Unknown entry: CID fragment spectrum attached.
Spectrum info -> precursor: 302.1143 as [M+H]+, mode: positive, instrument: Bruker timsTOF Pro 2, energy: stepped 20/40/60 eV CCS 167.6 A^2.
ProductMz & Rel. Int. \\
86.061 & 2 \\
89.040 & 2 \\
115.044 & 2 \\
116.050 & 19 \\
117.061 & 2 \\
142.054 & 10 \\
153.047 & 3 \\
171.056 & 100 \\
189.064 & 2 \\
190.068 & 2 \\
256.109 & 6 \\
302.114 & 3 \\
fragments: 256.109 C14H14N3O2+; 171.056 C10H7N2O+; 142.054 C9H6N2+
formula: C15H15N3O4
smiles: O=C(O)C1COCCN1C(=O)c1ccn(-c2ccccc2)n1
